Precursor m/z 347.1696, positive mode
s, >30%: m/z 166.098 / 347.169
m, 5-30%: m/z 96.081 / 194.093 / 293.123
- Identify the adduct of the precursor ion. [M+H]+
- Neutral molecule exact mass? 346.1617
- Possible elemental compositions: C15H21F3N4O2 (+1.9 ppm), C13H26N6OS2 (+4.0 ppm), C18H28F2S2 (+6.6 ppm), C12H25F3N4O2S (-7.8 ppm); 59 CHNOPSFCl formulas within 10 ppm
- Formula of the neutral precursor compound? C15H21F3N4O2
- Which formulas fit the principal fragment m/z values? 293.123 C11H16F3N4O2+; 194.093 C9H12N3O2+; 96.081 C6H10N+
- Annotated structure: n12c(nn(CC(=O)N(CC(F)(F)F)C3CCC3)c1=O)CCCCC2
- Instrument: Bruker timsTOF Pro 2
- Which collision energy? 20/40/60 eV combined
- CCS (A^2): 174.6
